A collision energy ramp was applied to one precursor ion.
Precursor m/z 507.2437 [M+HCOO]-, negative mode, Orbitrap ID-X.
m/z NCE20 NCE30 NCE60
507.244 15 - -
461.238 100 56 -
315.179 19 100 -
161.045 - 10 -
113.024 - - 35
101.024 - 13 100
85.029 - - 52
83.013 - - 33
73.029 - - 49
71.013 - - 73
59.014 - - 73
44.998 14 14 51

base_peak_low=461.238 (C22H37O10-); base_peak_high=101.024 (C4H5O3-)
{"fragments": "461.238 C22H37O10-; 315.179 C16H27O6-; 161.045 C6H9O5-; 113.024 C5H5O3-; 101.024 C4H5O3-; 85.029 C4H5O2-; 83.013 C4H3O2-; 73.029 C3H5O2-", "formula": "C22H38O10", "class": "Lipids and lipid-like molecules / Prenol lipids", "smiles": "CC1OC(OCC2OC(OCC3CCC4CC3C4(C)C)C(O)C(O)C2O)C(O)C(O)C1O"}
